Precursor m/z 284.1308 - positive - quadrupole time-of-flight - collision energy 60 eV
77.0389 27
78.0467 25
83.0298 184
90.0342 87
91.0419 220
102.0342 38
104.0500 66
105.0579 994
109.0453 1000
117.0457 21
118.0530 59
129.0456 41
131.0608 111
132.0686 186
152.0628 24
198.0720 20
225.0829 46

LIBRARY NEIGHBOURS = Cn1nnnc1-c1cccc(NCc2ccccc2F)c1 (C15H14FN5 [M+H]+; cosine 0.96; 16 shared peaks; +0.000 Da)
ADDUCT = [M+H]+
FORMULA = C15H14FN5
FRAGMENTS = 109.0453 C7H6F+, 104.0500 C7H6N+, 102.0342 C7H4N+, 90.0342 C6H4N+
DIAGNOSTIC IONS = 109.0453 = fluorobenzyl; 77.0389 = phenyl
GROUPS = aniline nitrogen; benzene ring; aryl fluoride
SMILES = Cn1nnnc1-c1cccc(NCc2cccc(F)c2)c1
